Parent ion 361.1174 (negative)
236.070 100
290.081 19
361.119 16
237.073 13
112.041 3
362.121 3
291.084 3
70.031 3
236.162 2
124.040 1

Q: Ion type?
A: [M-H]-
Q: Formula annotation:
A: C19H17F3N2O2
Q: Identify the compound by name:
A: 6-oxo-N-[2-(trifluoromethyl)-[1,1'-biphenyl]-4-yl]piperidine-3-carboxamide
Q: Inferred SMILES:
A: O=C1CCC(C(=O)Nc2ccc(-c3ccccc3)c(C(F)(F)F)c2)CN1
Q: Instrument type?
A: Bruker timsTOF Pro 2
Q: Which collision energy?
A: 40 eV
Q: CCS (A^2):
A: 187.5
